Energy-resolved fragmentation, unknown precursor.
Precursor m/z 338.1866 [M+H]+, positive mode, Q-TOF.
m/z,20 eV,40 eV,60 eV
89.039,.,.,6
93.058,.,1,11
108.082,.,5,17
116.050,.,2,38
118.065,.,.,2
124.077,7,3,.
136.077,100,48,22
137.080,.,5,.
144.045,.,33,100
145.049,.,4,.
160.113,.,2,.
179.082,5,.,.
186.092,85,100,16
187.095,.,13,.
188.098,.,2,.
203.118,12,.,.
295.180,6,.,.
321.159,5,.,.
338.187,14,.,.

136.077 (C8H10NO+) dominates at low energy and 144.045 (C9H6NO+) at high energy.
{"fragments": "203.118 C12H15N2O+, 186.092 C12H12NO+, 144.045 C9H6NO+, 136.077 C8H10NO+, 116.050 C8H6N+, 108.082 C7H10N+, 93.058 C6H7N+", "formula": "C20H23N3O2", "name": "N-[(4,6-dimethyl-2-oxo-1,2-dihydropyridin-3-yl)methyl]-1-propyl-1H-indole-3-carboxamide", "smiles": "CCCn1cc(C(=O)NCc2c(C)cc(C)[nH]c2=O)c2ccccc21"}
